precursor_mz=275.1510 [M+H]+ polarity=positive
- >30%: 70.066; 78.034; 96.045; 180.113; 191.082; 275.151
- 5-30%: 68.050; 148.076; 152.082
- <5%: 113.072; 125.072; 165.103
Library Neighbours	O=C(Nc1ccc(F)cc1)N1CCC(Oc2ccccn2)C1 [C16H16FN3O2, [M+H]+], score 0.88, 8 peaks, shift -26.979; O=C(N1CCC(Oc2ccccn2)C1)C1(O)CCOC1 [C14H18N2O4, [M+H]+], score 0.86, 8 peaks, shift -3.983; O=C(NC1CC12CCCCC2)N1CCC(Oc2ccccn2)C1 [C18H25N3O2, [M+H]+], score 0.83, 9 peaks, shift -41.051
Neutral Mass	274.1430
Candidate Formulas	C14H18N4O2 (+2.7 ppm), C13H23ClN2O2 (-3.9 ppm), C11H22N4O2S (-9.6 ppm); 13 CHNOPSFCl formulas within 10 ppm
Formula	C14H18N4O2
Diagnostic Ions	70.066 = pyrrolinium (proline/pyrrolidine immonium)
Smiles	CC(C#N)CNC(=O)N1CCC(Oc2ccccn2)C1
Instrument	Bruker timsTOF Pro 2
Collision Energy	20/40/60 eV combined
Ccs	156.6
